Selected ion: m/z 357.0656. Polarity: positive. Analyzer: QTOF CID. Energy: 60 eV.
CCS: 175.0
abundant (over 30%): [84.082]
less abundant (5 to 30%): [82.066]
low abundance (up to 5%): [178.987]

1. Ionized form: [M+H]+
2. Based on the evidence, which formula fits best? C13H16ClF3N2O2S
3. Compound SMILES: O=S(=O)(c1ccc(Cl)c(C(F)(F)F)c1)N(C)C1CCNCC1
4. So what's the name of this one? 4-chloro-N-methyl-N-(piperidin-4-yl)-3-(trifluoromethyl)benzene-1-sulfonamide
